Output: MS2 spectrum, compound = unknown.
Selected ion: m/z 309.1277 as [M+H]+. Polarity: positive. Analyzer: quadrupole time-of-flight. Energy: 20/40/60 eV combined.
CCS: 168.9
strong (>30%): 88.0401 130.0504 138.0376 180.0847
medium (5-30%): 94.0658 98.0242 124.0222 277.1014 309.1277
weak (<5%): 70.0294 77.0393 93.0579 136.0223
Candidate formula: C15H20N2O3S. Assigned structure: COC(=O)NCCC(=O)N1CCC(C)Sc2ccccc21.
